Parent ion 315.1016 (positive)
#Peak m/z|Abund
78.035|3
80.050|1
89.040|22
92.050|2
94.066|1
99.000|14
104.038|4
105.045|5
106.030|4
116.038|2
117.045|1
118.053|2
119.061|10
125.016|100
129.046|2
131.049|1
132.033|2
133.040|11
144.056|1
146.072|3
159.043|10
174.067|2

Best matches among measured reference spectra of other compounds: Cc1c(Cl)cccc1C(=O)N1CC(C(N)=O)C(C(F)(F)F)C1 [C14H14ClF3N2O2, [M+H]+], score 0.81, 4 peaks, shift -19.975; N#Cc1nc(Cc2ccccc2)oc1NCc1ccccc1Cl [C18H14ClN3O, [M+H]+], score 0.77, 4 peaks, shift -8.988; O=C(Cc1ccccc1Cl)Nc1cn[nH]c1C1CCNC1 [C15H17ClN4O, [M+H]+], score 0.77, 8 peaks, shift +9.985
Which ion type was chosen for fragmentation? [M+H]+
Elemental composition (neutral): C16H15ClN4O
What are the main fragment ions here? 125.016 C7H6Cl+; 106.030 C6H4NO+; 105.045 C6H5N2+; 104.038 C6H4N2+; 89.040 C7H5+
Rings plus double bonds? 11
What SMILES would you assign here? Cn1cc(-c2c[nH]cc2C(=O)NCc2ccc(Cl)cc2)cn1
Which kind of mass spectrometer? Bruker timsTOF Pro 2
Collision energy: 60 eV
CCS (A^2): 178.7
